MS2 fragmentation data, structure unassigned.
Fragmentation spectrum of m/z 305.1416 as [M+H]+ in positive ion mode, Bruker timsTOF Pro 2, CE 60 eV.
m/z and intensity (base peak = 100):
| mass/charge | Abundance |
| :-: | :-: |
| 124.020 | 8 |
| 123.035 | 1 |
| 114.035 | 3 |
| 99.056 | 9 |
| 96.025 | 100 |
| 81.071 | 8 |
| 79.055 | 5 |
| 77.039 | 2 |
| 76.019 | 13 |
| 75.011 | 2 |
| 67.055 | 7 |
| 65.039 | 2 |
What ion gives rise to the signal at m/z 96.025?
C5H3FN+
Loss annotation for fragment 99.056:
C11H11FN2O
Formula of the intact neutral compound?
C15H17FN4O2
Which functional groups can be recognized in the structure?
amide, pyridine, aryl fluoride
What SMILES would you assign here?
Cc1nnc(CC2CCC(NC(=O)c3ncccc3F)C2)o1
Which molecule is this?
3-fluoro-N-[(1S,3R)-3-[(5-methyl-1,3,4-oxadiazol-2-yl)methyl]cyclopentyl]pyridine-2-carboxamide
